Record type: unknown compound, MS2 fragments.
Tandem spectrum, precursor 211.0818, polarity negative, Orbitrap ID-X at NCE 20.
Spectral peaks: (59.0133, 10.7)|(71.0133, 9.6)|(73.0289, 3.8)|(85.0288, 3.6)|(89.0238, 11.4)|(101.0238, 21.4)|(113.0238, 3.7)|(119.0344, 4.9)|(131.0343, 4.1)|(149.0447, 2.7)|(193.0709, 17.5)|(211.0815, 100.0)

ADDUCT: [M-H]-
NEUTRAL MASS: 212.0896
NEUTRAL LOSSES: H2O (water) to 193.0709
FORMULA: C7H16O7
RDBE: 0
GROUPS: alcohol
NAME: Perseitol
SMILES: C(O)C(O)C(O)C(O)C(O)C(O)CO
REPORTED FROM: Scurrula fusca
